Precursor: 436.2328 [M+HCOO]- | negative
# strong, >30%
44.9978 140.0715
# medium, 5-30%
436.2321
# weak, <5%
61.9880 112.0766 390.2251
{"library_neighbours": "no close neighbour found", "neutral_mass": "391.2359", "formula": "C22H33NO5", "fragments": "140.0715 C7H10NO2-, 112.0766 C6H10NO-, 44.9978 CHO2-", "np_class": "Terpenoids / Sesquiterpenoids", "groups": "ester, lactone, amide", "name": "Purpuride", "smiles": "CC(=O)NC(C(=O)OC1CCC(C)(C)C2CCC3=C(COC3=O)C12C)C(C)C", "instrument": "Orbitrap ID-X", "collision_energy": "merged NCE 15/20/60"}
